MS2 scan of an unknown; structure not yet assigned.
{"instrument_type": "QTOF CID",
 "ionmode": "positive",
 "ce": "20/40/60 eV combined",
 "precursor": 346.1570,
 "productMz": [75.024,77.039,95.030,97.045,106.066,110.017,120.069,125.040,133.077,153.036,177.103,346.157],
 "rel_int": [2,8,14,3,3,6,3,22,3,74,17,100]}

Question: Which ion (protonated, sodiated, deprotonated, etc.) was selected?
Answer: [M+H]+
Question: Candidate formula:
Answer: C18H20FN3O3
Question: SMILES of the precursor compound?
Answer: c1(F)ccc(C(=O)NCc2cccc(N3CCOCC3)n2)cc1OC
